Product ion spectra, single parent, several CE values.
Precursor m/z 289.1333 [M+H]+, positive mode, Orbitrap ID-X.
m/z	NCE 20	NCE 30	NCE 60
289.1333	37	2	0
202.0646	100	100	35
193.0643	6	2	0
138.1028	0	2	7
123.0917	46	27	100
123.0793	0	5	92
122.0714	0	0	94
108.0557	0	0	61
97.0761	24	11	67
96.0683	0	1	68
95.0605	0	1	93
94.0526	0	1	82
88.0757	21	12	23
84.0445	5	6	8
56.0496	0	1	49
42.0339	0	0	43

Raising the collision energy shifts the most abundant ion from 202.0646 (C7H12N3O2S+) to 123.0917 (C7H11N2+).
Question: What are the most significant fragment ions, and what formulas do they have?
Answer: 202.0646 C7H12N3O2S+, 123.0917 C7H11N2+, 122.0714 C6H8N3+, 97.0761 C5H9N2+, 96.0683 C5H8N2+, 95.0605 C5H7N2+, 94.0526 C5H6N2+, 88.0757 C4H10NO+
Question: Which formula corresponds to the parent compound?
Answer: C11H20N4O3S
Question: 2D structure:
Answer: Cc1nn(C)cc1C(C)NS(=O)(=O)N1CCOCC1
